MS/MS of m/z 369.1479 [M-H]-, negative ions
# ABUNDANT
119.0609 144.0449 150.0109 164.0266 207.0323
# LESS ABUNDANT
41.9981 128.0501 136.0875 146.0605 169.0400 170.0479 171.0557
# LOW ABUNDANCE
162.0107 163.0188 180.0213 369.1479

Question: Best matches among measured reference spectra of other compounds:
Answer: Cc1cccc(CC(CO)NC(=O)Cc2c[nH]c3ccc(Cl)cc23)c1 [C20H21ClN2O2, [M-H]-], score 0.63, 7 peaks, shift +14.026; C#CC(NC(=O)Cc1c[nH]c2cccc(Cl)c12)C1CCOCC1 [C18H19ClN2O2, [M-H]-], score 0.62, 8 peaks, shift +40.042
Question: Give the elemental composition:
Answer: C20H23ClN4O
Question: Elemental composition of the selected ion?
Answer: C20H22ClN4O-
Question: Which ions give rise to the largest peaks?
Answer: 207.0323 C10H8ClN2O-, 164.0266 C9H7ClN-, 150.0109 C8H5ClN-, 119.0609 C7H7N2-, 41.9981 CNO-
Question: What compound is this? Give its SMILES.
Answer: CC(C)n1cc2c(n1)C(NC(=O)Cc1c[nH]c3cccc(Cl)c13)CCC2
Question: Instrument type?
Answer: Orbitrap ID-X
Question: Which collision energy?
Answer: 60% (normalized)
